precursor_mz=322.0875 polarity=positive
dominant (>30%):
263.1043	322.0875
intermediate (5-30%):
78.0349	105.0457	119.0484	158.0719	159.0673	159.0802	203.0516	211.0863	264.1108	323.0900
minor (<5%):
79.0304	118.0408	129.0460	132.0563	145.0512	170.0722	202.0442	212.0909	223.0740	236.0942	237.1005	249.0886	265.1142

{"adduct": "[M+H]+", "formula": "C15H11N7S", "fragments": "203.0516 C10H9N3S+; 202.0442 C10H8N3S+; 170.0722 C10H8N3+; 158.0719 C9H8N3+; 78.0349 C5H4N+", "smiles": "Cc1cc(Sc2nc3ncccn3n2)nc(-c2ccccn2)n1", "instrument": "Bruker timsTOF Pro 2", "collision_energy": "stepped 20/40/60 eV", "ccs": "256.5"}
